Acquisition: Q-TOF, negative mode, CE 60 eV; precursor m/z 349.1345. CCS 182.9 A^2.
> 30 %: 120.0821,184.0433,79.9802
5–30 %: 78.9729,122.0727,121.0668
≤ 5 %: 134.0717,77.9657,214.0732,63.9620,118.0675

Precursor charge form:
[M-H]-
What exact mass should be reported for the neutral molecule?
350.1413
Base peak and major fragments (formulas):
184.0433 C8H10NO2S-; 134.0717 C7H8N3-; 122.0727 C6H8N3-; 79.9802 H2NO2S-; 78.9729 HNO2S-
Seeing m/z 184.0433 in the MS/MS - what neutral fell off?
C8H11N3O
Which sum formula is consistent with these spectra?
C16H22N4O3S
Detected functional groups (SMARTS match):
sulfonamide, benzene ring
Compound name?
3,4-dimethyl-N-{[(2S,3S)-2-(5-methyl-4H-1,2,4-triazol-3-yl)oxolan-3-yl]methyl}benzene-1-sulfonamide
Structural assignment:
Cc1nnc(C2OCCC2CNS(=O)(=O)c2ccc(C)c(C)c2)[nH]1
